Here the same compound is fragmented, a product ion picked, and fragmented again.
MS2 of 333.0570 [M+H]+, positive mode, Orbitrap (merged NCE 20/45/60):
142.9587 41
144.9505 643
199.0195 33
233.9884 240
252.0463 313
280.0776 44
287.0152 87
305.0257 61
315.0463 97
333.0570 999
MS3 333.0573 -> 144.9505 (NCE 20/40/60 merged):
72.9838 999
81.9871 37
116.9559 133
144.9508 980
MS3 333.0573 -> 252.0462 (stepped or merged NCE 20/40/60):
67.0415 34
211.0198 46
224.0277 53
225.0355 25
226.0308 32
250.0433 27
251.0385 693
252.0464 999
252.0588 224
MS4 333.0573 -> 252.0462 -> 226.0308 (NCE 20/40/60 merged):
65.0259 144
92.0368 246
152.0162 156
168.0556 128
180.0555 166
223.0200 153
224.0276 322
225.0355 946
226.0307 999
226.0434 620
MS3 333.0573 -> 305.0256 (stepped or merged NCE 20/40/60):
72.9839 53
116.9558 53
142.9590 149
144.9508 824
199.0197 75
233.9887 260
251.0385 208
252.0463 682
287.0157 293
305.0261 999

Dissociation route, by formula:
C15H14ClN4OS+ -(C10H12N4)-> C5H2ClOS+
C15H14ClN4OS+ -(C2H6ClO)-> C13H8N4S+ -(C2H2)-> C11H6N4S+
C15H14ClN4OS+ -(C2H4)-> C13H10ClN4OS+
1. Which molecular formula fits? C15H13ClN4OS
2. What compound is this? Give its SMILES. O=C(Nc1cccn2c(C3CCC3)nnc12)c1ccc(Cl)s1
3. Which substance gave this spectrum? 5-CHLORO-N-{3-CYCLOBUTYL-[1,2,4]TRIAZOLO[4,3-A]PYRIDIN-8-YL}THIOPHENE-2-CARBOXAMIDE
